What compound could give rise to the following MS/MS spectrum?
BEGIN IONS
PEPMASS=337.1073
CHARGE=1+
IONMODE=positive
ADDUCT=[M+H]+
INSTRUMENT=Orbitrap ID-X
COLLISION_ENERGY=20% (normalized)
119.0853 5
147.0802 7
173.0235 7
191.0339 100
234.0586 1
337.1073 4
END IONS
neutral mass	336.0998
precursor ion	C20H17O5+
formula	C20H16O5
groups	ester, ketone, benzene ring
name	2-(3,4-dimethylphenyl)-2-oxoethyl 2-oxo-2H-chromene-3-carboxylate
smiles	c1ccc2oc(=O)c(C(=O)OCC(=O)c3ccc(C)c(C)c3)cc2c1
